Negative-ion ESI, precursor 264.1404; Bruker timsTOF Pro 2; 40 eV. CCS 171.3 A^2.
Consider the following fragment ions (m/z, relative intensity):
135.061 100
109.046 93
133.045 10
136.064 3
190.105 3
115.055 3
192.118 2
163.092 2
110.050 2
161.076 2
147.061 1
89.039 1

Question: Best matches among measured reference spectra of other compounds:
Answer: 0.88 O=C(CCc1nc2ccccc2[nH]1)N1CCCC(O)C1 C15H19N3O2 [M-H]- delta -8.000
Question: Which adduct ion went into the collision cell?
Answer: [M-H]-
Question: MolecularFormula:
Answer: C15H20FNO2
Question: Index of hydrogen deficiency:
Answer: 6
Question: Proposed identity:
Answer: 3-{4-[(3-fluorophenyl)methyl]piperidin-1-yl}propanoic acid
Question: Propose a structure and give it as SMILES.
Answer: O=C(O)CCN1CCC(Cc2cccc(F)c2)CC1
